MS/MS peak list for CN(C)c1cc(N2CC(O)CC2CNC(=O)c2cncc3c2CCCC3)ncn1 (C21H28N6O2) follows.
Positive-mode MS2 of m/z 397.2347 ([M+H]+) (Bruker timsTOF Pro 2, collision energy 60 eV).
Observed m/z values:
95.061(9) (C5H7N2+),105.070(6),109.064(6),115.055(4) (C9H7+),117.057(36) (C8H7N+),123.067(3) (C5H7N4+),123.080(8),130.066(9) (C9H8N+),131.073(5) (C9H9N+),132.081(100) (C9H10N+),138.090(3),139.098(6) (C6H11N4+),151.098(8) (C7H11N4+),152.106(2),160.076(38) (C10H10NO+),163.099(12) (C8H11N4+),177.111(8),181.109(10) (C8H13N4O+),203.129(29) (C11H15N4+),221.140(54) (C11H17N4O+)
Collision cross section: 203.8
